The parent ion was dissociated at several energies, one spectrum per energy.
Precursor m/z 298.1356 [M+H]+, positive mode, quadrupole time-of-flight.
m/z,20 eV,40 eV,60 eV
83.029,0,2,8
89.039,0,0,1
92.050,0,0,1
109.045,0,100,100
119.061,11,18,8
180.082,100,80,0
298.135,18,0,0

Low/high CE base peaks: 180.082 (C10H11FNO+) / 109.045 (C7H6F+).
1. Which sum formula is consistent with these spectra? C17H16FN3O
2. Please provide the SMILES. O=C(Cc1ccccc1F)NCCn1cnc2ccccc21
